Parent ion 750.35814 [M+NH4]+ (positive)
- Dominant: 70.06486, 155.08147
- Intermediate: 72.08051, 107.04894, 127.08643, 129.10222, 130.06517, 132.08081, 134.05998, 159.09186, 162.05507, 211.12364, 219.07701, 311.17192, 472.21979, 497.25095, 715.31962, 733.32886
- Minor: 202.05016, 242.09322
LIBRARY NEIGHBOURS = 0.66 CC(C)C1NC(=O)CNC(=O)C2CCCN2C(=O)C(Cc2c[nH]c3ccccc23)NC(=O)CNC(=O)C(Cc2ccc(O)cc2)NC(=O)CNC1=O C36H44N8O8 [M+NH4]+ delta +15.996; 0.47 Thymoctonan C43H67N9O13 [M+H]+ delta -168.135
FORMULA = C36H44N8O9
CLASS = Carboxylic acids and derivatives / Amino acids, peptides, and analogues
NP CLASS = Amino acids and Peptides / Oligopeptides
SMILES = CC(C)C1NC(=O)CNC(=O)C2CCCN2C(=O)C(Cc2c[nH]c3ccccc23)NC(=O)CNC(=O)C(C(O)c2ccc(O)cc2)NC(=O)CNC1=O
INSTRUMENT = Orbitrap ID-X
COLLISION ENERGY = stepped or merged NCE 15/20/60
